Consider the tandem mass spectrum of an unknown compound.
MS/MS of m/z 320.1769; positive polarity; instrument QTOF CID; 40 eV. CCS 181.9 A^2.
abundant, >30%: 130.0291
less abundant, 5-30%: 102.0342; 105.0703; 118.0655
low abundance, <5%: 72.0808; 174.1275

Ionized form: [M+H]+
Elemental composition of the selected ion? C20H22N3O+
Assigned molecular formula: C20H21N3O
Count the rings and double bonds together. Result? 12
Report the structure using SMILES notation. N#Cc1ccc(C(=O)NCc2ccccc2CN2CCCC2)cc1
